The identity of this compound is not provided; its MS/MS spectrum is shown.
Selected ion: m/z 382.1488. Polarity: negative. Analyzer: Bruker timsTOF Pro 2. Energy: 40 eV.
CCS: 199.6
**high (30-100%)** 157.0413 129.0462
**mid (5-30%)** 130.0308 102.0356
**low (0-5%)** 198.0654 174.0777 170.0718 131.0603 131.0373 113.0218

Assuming [M-H]-, what neutral mass results? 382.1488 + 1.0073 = 383.1561 Da.
87 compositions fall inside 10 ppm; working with C20H19F2N5O (+0.8 ppm; RDBE 13).
Product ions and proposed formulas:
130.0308 C8H4NO-, loss of C12H14F2N4
113.0218 C6H3F2-, loss of C14H15N5O
These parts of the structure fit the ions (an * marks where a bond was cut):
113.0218 *c1cccc(F)c1F
The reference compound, O=C(Cc1ccc(-n2cnnn2)cc1)N1CCC(c2cccc(F)c2F)CC1, has the formula C20H19F2N5O.
